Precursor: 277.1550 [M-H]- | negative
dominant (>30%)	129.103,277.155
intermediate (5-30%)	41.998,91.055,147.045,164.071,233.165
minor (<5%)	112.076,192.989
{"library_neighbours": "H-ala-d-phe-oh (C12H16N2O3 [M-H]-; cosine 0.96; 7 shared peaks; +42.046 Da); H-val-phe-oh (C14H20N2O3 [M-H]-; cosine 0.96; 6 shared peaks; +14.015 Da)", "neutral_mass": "278.1630", "formula": "C15H22N2O3", "precursor_ion": "C15H21N2O3-", "fragments": "233.165 C14H21N2O-; 164.071 C9H10NO2-; 147.045 C9H7O2-; 129.103 C6H13N2O-; 91.055 C7H7-", "class": "Amino acids, peptides, and analogues", "smiles": "CC(C)CC(N)C(=O)NC(Cc1ccccc1)C(=O)O", "name": "H-leu-phe-oh", "instrument": "Orbitrap ID-X", "collision_energy": "merged NCE 20/30/60"}
